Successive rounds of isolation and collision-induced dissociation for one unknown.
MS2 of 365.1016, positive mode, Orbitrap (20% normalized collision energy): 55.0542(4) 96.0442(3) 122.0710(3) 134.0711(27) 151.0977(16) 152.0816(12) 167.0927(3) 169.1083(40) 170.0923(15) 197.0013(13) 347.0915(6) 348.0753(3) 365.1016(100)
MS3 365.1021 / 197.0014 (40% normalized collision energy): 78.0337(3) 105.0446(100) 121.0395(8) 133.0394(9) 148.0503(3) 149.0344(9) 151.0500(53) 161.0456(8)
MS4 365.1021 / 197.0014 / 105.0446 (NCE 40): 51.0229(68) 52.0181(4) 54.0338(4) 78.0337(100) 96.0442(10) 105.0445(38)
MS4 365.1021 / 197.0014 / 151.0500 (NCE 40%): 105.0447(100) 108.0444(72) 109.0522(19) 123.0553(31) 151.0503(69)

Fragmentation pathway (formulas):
C14H17N6O4S+, minus C7H12N4O gives C7H5N2O3S+, minus CO3S gives C6H5N2+
ADDUCT	[M+H]+
FORMULA	C14H16N6O4S
SMILES	O=c1[nH]c2ccc(S(=O)(=O)NCc3nc(C4CCCO4)n[nH]3)cc2[nH]1
NAME	2-oxo-N-{[5-(oxolan-2-yl)-4H-1,2,4-triazol-3-yl]methyl}-2,3-dihydro-1H-1,3-benzodiazole-5-sulfonamide
